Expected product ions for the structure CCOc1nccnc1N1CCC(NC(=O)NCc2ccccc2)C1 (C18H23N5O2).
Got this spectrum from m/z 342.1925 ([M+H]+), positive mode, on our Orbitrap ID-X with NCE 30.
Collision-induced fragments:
STRONG, over 30% | 209.140 [C10H17N4O+],235.119 [C11H15N4O2+]
MEDIUM, 5 to 30% | 91.054 [C7H7+],164.082 [C8H10N3O+],181.108 [C8H13N4O+],192.113 [C10H14N3O+],207.088 [C9H11N4O2+]
WEAK, up to 5% | 70.065 [C4H8N+],152.082 [C7H10N3O+],342.193 [C18H24N5O2+]
